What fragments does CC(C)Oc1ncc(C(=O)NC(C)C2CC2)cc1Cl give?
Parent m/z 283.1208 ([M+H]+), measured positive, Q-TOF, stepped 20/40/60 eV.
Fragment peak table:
69.070 : 11 (C5H9+) | 72.984 : 25 | 86.096 : 16 (C5H12N+) |
127.990 : 26 (C5H3ClNO+) | 155.985 : 100 (C6H3ClNO2+) | 173.012 : 44 (C6H6ClN2O2+) |
241.075 : 96 (C11H14ClN2O2+) | 283.121 : 23 (C14H20ClN2O2+)
Ion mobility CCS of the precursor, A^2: 170.2
